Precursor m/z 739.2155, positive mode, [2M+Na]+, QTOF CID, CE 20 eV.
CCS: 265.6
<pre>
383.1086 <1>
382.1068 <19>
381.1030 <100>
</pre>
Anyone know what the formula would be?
C19H16F2N2O3
